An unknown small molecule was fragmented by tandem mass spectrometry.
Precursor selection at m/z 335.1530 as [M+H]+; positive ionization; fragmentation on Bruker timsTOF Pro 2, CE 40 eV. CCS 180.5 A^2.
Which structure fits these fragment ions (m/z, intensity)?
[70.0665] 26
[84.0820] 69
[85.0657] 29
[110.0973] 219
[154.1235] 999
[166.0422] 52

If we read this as [M+H]+, the neutral should be 335.1530 - 1.0073 = 334.1457 Da.
Taking C18H23ClN2O2 from the 54 candidates at 10 ppm (+2.7 ppm error, RDBE 8).
How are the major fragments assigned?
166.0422 C9H9ClN+, loss of C9H15NO2
154.1235 C9H16NO+, loss of C9H8ClNO
110.0973 C7H12N+, loss of C11H12ClNO2
84.0820 C5H10N+, loss of C13H14ClNO2
Substructures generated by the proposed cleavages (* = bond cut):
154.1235 *C1CCCN1C1CCOCC1
The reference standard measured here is 6-chloro-1-[1-(oxan-4-yl)pyrrolidine-2-carbonyl]-2,3-dihydro-1H-indole, C18H23ClN2O2, O=C(C1CCCN1C1CCOCC1)N1CCc2ccc(Cl)cc21.
